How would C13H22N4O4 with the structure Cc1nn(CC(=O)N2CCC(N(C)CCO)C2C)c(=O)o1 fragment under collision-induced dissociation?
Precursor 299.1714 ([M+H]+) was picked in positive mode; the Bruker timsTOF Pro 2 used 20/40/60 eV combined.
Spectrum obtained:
82.0658 24 C5H8N+
84.0814 350 C5H10N+
96.0814 140 C6H10N+
98.0966 30 C6H12N+
113.0349 56 C4H5N2O2+
142.1231 205 C8H16NO+
224.1034 540 C10H14N3O3+
255.1816 22 C12H23N4O2+
271.1406 42 C11H19N4O4+
281.1612 74 C13H21N4O3+
299.1719 999 C13H23N4O4+
CCS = 166.7
